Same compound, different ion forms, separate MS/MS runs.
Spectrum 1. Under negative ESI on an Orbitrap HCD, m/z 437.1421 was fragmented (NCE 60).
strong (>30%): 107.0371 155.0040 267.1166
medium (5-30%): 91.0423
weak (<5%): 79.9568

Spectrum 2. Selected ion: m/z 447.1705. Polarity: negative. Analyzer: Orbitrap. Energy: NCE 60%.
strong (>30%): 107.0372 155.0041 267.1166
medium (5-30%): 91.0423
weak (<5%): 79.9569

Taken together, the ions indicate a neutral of 402.1727 from 437.1421 as [M+Cl]-, 402.1723 from 447.1705 as [M+HCOO]-.
Top-ranked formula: C20H26N4O3S. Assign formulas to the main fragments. from the [M+Cl]- precursor, 267.1166 C13H19N2O2S-, 91.0423 C6H5N-. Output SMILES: CC1CC(C)CN(S(=O)(=O)c2ccc(NC(=O)NCc3cccnc3)cc2)C1.
